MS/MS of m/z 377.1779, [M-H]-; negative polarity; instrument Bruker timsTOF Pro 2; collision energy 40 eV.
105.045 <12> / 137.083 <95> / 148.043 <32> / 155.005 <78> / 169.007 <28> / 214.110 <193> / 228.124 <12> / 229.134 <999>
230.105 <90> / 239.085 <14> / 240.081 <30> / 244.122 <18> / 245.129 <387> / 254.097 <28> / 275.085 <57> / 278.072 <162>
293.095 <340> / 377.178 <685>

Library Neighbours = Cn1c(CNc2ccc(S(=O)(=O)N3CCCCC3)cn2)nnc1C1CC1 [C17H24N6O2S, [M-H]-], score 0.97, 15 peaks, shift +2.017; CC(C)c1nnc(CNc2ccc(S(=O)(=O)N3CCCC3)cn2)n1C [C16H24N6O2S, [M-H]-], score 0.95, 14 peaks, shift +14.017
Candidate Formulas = C16H31ClN4O2S (-1.2 ppm), C17H26N6O2S (+3.7 ppm), C16H27F5O4 (+5.9 ppm), C18H31FO5S (-6.5 ppm), C17H23FN6O3 (+9.5 ppm); 73 CHNOPSFCl formulas within 10 ppm
Formula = C17H26N6O2S
Precursor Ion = C17H25N6O2S-
Fragments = 293.095 C12H15N5O2S-, 278.072 C11H12N5O2S-, 240.081 C10H14N3O2S-, 214.110 C11H12N5-, 148.043 C5H10NO2S-, 137.083 C6H9N4-
Smiles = CC(C)c1nnc(CNc2ccc(S(=O)(=O)N3CCCCC3)cn2)n1C
